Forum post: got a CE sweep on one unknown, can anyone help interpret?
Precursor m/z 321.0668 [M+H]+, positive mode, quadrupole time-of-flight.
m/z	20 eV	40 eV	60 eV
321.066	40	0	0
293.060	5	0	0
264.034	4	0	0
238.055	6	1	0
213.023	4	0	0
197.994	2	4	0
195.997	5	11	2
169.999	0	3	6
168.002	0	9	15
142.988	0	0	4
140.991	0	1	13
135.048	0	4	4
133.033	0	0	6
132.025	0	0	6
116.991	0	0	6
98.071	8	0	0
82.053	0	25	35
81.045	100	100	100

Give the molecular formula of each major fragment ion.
82.053 C4H6N2+, 81.045 C4H5N2+
Which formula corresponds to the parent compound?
C13H10ClFN6O
Q: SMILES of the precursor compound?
O=C(NCc1ncc[nH]1)c1cn(-c2cccc(Cl)c2F)nn1
